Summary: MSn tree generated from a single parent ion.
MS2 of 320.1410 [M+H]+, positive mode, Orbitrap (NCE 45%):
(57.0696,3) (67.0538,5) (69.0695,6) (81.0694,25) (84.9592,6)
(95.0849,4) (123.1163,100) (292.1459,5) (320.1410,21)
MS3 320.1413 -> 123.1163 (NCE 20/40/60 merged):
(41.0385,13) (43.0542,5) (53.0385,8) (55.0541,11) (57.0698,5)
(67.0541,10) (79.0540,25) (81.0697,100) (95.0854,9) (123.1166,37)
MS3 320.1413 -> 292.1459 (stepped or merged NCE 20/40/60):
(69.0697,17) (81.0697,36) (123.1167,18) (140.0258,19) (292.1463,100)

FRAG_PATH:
C18H23ClNO2+ -(C9H8ClNO2)-> C9H15+
C18H23ClNO2+ -(CO)-> C17H23ClNO+
{"formula": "C18H22ClNO2", "smiles": "Cc1ccc(NC(=O)C23CCC(C)(C(=O)C2)C3(C)C)cc1Cl"}
